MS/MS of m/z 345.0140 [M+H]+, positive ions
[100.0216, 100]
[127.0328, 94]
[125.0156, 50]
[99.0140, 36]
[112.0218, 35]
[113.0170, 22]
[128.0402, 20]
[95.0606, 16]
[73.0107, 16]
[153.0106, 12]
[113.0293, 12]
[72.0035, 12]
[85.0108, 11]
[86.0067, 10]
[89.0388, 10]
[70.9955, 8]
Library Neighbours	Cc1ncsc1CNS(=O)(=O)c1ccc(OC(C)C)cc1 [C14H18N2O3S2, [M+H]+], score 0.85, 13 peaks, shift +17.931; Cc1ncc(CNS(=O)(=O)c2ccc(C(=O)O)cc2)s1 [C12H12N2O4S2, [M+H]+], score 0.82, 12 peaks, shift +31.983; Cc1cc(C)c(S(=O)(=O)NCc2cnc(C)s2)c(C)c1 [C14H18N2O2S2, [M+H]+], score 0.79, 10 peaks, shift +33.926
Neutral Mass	344.0056
Formula	C13H13ClN2O3S2
Fragments	153.0106 C8H6ClO+, 128.0402 C5H8N2S+, 127.0328 C5H7N2S+, 125.0156 C7H6Cl+, 113.0170 C4H5N2S+, 112.0218 C5H6NS+, 100.0216 C4H6NS+, 99.0140 C4H5NS+
Diagnostic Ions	125.0156 = chlorobenzyl
Smiles	Cc1ncsc1CNS(=O)(=O)c1cc(Cl)cc2c1OCC2
Name	5-chloro-N-[(4-methyl-1,3-thiazol-5-yl)methyl]-2,3-dihydro-1-benzofuran-7-sulfonamide
Instrument	Bruker timsTOF Pro 2
Collision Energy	60 eV
Ccs	178.3
